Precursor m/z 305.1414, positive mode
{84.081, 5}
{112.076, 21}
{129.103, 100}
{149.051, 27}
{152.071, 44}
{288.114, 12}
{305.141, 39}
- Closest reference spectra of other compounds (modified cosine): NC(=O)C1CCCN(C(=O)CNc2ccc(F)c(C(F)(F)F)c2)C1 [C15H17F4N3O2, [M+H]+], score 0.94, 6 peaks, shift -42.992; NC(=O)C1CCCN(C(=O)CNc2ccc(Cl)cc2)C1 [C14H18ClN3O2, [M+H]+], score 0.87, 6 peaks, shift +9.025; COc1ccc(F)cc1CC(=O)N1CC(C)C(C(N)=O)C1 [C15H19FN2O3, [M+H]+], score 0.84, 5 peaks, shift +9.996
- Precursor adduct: [M+H]+
- Calculate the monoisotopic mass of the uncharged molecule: 304.1336
- Candidate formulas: C15H17FN4O2 (+1.9 ppm), C12H18F2N4O3 (-1.9 ppm), C8H22F2N6S2 (+8.5 ppm); 34 CHNOPSFCl formulas within 10 ppm
- What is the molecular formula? C15H17FN4O2
- Major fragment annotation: 152.071 C8H10NO2+, 149.051 C8H6FN2+, 129.103 C6H13N2O+
- Unsaturation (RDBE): 9
- Identify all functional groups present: amide; aniline nitrogen; nitrile; benzene ring; piperidine; aryl fluoride
- Deduced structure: N#Cc1cc(NCC(=O)N2CCCC(C(N)=O)C2)ccc1F
- Best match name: 1-{2-[(3-cyano-4-fluorophenyl)amino]acetyl}piperidine-3-carboxamide
- Instrument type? Bruker timsTOF Pro 2
- CE: 20 eV
- Collision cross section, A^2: 171.6
